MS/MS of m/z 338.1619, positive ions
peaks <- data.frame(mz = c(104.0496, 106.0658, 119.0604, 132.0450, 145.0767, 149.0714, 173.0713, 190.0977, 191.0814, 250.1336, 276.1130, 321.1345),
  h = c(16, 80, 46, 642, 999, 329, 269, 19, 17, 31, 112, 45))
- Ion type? [M+H]+
- What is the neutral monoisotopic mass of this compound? 337.1539
- Elemental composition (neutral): C18H19N5O2
- Precursor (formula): C18H20N5O2+
- Functional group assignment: amide, urea, benzene ring, pyridine, imidazole
- Best-matching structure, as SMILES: c1(C)cccn2cc(CC(=O)NCc3cccc(NC(N)=O)c3)nc12
- MS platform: Bruker timsTOF Pro 2
- Which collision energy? 40 eV
- Collision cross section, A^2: 175.3
